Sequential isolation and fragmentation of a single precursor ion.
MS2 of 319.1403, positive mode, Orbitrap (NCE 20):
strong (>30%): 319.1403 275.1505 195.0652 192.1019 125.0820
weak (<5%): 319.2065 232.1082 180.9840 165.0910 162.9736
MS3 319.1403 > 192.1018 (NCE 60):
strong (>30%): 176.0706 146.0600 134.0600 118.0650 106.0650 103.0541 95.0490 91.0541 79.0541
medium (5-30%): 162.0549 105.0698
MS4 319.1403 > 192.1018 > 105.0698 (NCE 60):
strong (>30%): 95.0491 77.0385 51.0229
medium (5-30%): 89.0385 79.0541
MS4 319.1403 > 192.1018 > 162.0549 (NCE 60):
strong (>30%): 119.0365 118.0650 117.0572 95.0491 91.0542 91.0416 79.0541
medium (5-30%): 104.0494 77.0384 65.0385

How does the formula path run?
C15H19N4O4+ -(C4H5N3O2)-> C11H14NO2+ -(C3H5NO2)-> C8H9+
C15H19N4O4+ -(C4H5N3O2)-> C11H14NO2+ -(C2H6)-> C9H8NO2+
- Precursor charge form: [M+H]+
- What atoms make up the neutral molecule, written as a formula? C15H18N4O4
- Structure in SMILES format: COc1cc(OC)cc(C(C(=O)O)N2CCn3ncnc3C2)c1
